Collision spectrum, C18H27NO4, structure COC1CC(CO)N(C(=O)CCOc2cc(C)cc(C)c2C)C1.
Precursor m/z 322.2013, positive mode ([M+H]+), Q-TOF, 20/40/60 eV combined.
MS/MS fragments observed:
mz,intensity,formula
186.113,999,C9H16NO3+
132.102,905,C6H14NO2+
322.202,762,C18H28NO4+
119.086,280,C9H11+
149.096,244,C10H13O+
191.107,238,C12H15O2+
100.076,187,C5H10NO+
100.040,159,C4H6NO2+
82.066,156,C5H8N+
114.092,132,C6H12NO+
91.055,75,C7H7+
82.029,68,C4H4NO+
137.097,65,C9H13O+
98.060,59,C5H8NO+
83.050,48,C5H7O+
114.055,44,C5H8NO2+
80.050,34,C5H6N+
128.071,27,C6H10NO2+
117.071,26,C9H9+
168.102,21,C9H14NO2+
CCS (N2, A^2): 179.8
